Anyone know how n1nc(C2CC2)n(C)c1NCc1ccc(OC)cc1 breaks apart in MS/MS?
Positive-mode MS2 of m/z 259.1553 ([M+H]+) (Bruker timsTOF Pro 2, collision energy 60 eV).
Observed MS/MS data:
M/Z	rel_int	label
65.0387	0.04	C5H5+
77.0386	0.65	C6H5+
78.0464	0.79	C6H6+
91.0543	0.46	C7H7+
93.0695	0.02	C7H9+
106.0413	0.13	C5H4N3+
121.0652	1.00	C8H9O+
